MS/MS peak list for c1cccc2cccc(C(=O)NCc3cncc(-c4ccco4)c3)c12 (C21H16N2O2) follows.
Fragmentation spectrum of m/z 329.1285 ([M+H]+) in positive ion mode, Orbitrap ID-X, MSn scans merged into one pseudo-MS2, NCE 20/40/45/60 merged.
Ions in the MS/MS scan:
329.1282 ... 83
158.0599 ... 12
155.0602 ... 80
155.0491 ... 100
145.0647 ... 61
127.0541 ... 35
126.0462 ... 13
103.0541 ... 11
95.0490 ... 24
77.0385 ... 14
75.0228 ... 9
51.0229 ... 14
